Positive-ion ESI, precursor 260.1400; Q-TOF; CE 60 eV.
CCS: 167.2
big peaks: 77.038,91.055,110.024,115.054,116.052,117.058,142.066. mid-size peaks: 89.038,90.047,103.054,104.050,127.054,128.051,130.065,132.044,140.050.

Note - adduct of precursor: [M+H]+. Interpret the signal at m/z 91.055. C7H7+. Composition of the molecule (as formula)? C14H17N3O2. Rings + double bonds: 8. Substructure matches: amide, secondary amine, benzene ring. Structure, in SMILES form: CCNCc1cccc(NC(=O)c2ncoc2C)c1.
